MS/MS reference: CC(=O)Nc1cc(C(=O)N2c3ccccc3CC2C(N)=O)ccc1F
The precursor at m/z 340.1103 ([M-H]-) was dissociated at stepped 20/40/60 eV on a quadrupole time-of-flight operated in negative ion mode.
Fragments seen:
116.051 13 C8H6N-
132.046 21 C8H6NO-
144.045 6 C9H6NO-
153.048 8 C7H6FN2O-
157.040 8 C9H5N2O-
175.052 10 C9H7N2O2-
187.051 5 C10H7N2O2-
235.088 3
275.084 3
277.098 5 C17H13N2O2-
298.100 7 C16H13FN3O2-
320.105 100 C18H14N3O3-
340.111 30 C18H15FN3O3-
Ion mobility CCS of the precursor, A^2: 175.6
